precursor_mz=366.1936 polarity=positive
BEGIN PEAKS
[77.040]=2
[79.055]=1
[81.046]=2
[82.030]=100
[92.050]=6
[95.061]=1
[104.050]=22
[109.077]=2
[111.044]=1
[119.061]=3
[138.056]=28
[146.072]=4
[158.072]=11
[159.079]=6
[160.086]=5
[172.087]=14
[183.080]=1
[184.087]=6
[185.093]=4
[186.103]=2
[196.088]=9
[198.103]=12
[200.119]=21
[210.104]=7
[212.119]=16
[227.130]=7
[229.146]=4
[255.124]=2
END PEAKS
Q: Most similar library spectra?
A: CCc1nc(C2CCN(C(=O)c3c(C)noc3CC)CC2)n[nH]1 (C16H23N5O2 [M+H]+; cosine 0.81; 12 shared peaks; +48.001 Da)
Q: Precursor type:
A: [M+H]+
Q: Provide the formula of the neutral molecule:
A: C20H23N5O2
Q: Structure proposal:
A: CCc1onc(C)c1C(=O)N1CCCC(c2n[nH]c(-c3ccccc3)n2)C1
Q: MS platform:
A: Bruker timsTOF Pro 2
Q: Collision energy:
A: 60 eV
Q: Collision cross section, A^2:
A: 185.6
